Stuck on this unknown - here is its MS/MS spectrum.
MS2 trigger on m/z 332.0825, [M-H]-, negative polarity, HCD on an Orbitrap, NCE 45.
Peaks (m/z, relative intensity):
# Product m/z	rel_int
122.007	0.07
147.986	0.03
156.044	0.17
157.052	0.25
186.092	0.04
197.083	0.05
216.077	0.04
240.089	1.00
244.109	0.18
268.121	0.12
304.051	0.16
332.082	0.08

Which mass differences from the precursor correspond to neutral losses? C2H4 (ethylene) to 304.051, O2S (sulfur dioxide) to 268.121
MolecularFormula: C14H15N5O3S
Can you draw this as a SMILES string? CC1(NC(=O)c2ccc3c(c2)S(=O)(=O)Nc2ncnn2-3)CCC1
